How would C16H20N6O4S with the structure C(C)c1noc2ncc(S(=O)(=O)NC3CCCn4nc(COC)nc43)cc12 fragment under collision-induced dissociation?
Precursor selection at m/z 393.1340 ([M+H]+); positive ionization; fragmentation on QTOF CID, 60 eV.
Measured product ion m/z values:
**intense** 83.048, 149.083 [C7H9N4+], 150.091
**moderate** 68.050 [C4H6N+], 82.040 [C3H4N3+], 96.057 [C4H6N3+], 97.064, 121.052 [C5H5N4+], 122.072 [C6H8N3+], 134.072 [C7H8N3+], 136.088 [C7H10N3+], 331.061 [C13H11N6O3S+]
**faint** 80.050, 84.055 [C3H6N3+], 95.060, 120.057 [C6H6N3+], 121.077 [C7H9N2+], 135.079, 147.057 [C8H7N2O+], 187.098
